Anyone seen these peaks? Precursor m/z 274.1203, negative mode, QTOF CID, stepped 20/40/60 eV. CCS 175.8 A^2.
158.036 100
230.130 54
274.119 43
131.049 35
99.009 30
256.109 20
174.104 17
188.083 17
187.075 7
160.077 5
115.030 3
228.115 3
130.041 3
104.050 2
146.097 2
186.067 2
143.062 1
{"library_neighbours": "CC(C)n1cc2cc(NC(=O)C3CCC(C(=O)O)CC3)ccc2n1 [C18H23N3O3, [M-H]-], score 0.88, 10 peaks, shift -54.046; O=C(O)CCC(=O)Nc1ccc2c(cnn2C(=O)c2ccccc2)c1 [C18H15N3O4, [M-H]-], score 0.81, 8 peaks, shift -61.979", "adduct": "[M-H]-", "neutral_mass": "275.1270", "formula": "C14H17N3O3", "fragments": "256.109 C14H14N3O2-; 230.130 C13H16N3O-; 174.104 C10H12N3-; 158.036 C8H4N3O-; 99.009 C4H3O3-", "smiles": "CC(C)n1cc2ccc(NC(=O)CCC(=O)O)cc2n1"}
